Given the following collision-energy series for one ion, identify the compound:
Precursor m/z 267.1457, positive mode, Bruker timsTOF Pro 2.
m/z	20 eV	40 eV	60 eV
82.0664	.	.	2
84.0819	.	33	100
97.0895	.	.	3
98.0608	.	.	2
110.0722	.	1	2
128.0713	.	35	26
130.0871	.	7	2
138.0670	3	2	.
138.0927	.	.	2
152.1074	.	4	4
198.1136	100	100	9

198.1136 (C10H16NO3+) dominates at low energy and 84.0819 (C5H10N+) at high energy.
Question: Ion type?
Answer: [M+H]+
Question: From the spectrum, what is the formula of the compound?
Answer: C12H18N4O3
Question: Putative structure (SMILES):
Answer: O=C(O)C1CCCCN1C(=O)CCCn1cncn1
Question: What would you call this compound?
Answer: (2R)-1-[4-(1H-1,2,4-triazol-1-yl)butanoyl]piperidine-2-carboxylic acid
